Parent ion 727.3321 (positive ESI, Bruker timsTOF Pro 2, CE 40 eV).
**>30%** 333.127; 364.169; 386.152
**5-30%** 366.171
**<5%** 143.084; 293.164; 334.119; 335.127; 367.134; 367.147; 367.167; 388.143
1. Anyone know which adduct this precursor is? [2M+H]+
2. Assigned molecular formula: C18H25N3O3S
3. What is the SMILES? CNS(=O)(=O)N1CCC(C(=O)N2CC3CCC2c2ccccc23)CC1
